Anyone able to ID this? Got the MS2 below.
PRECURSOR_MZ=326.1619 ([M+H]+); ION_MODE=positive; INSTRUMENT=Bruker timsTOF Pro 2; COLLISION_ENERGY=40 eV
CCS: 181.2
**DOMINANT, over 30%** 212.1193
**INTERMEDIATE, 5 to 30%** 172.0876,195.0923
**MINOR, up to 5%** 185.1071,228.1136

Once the [M+H]+ adduct is accounted for, M = 326.1619 - 1.0073 = 325.1546 Da.
Of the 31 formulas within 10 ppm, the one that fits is C17H19N5O2 (+2.3 ppm, RDBE 11).
My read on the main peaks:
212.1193 C13H14N3+, loss of C4H6N2O2
195.0923 C13H11N2+, loss of C4H9N3O2
172.0876 C10H10N3+, loss of C7H10N2O2
Here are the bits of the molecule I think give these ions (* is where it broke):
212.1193 *C1CN(c2ncnc3ccc(C)cc23)CC1*
So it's Cc1ccc2ncnc(N3CC(O)C(Oc4cnn(C)c4)C3)c2c1, which fits C17H19N5O2.
